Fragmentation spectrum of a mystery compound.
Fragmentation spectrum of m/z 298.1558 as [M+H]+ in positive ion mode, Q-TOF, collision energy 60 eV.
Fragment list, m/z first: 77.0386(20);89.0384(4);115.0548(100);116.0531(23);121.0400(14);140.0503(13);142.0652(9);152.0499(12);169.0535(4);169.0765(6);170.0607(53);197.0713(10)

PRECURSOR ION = C17H20N3O2+
DIAGNOSTIC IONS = 77.0386 = phenyl
FORMULA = C17H19N3O2
RDBE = 10
GROUPS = amide; secondary amine; benzene ring; pyridine; piperazine
SMILES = CC1CN(C(=O)c2cc(Oc3ccccc3)ccn2)CCN1
